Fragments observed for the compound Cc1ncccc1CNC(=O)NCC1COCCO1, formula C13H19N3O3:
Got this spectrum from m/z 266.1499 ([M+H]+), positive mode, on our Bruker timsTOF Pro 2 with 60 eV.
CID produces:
x: [77.039, 78.035, 79.055, 92.050, 94.066, 106.066, 107.073, 121.077, 149.072]
intensity: [141, 111, 85, 28, 30, 999, 413, 29, 123]
CCS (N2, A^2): 166.4
